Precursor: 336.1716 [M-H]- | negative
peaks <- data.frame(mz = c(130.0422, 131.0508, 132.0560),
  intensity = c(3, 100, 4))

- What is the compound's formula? C20H23N3O2
- Major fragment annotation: 131.0508 C9H7O-
- Structural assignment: CC(c1ccccn1)N(C(=O)NC1CCc2c(O)cccc21)C1CC1
- Which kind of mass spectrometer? Bruker timsTOF Pro 2
- CE: 40 eV
- Collision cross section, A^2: 189.0
